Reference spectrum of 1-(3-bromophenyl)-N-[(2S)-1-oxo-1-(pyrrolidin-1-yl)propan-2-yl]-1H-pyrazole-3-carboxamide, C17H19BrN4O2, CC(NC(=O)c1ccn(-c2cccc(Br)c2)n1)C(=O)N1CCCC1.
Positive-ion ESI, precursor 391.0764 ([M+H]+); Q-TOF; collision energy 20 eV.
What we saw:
292.009:100[C12H11BrN3O+] 320.004:35[C13H11BrN3O2+] 248.967:18[C10H6BrN2O+] 72.082:17[C4H10N+] 391.078:6[C17H20BrN4O2+]
CCS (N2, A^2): 191.4
